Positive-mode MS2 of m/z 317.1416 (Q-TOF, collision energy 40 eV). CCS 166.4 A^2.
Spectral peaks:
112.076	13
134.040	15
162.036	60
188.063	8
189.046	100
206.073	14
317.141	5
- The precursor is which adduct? [M+H]+
- Elemental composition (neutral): C16H17FN4O2
- Can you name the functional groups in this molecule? amide, lactam, benzene ring, imidazole, aryl fluoride
- Translate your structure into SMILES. CC1NC(=O)CCC1NC(=O)c1cc(F)ccc1-n1ccnc1
- Compound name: 5-fluoro-2-(1H-imidazol-1-yl)-N-(2-methyl-6-oxopiperidin-3-yl)benzamide
